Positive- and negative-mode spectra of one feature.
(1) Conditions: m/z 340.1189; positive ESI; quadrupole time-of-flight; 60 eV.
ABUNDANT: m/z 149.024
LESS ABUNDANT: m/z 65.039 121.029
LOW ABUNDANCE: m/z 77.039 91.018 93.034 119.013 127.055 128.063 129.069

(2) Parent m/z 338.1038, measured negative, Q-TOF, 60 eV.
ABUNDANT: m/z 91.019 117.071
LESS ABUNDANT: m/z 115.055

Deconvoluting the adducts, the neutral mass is 339.1116 from 340.1189 as [M+H]+; 339.1111 from 338.1038 as [M-H]-.
Question: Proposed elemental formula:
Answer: C19H17NO5
Question: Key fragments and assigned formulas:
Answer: from the [M+H]+ precursor, 149.024 C8H5O3+, 121.029 C7H5O2+, 93.034 C6H5O+, 65.039 C5H5+
Question: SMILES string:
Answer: c1cccc(C2CN(C(=O)c3cccc4c3OCO4)CC2C(=O)O)c1
